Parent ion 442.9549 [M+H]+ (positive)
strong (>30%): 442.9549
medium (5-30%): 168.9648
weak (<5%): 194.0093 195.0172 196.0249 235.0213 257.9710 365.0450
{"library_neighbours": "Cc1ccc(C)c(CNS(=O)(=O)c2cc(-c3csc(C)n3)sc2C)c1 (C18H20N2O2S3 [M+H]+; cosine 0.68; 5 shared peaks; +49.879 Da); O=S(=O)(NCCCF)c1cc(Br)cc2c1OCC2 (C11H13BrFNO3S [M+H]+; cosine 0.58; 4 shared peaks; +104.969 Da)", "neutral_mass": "441.9479", "formula": "C16H15BrN2O2S3", "name": "N-[(4-bromophenyl)methyl]-2-methyl-5-(2-methyl-1,3-thiazol-4-yl)thiophene-3-sulfonamide", "smiles": "s1c(-c2csc(C)n2)cc(S(=O)(=O)NCc2ccc(Br)cc2)c1C", "instrument": "Orbitrap ID-X", "collision_energy": "NCE 20"}
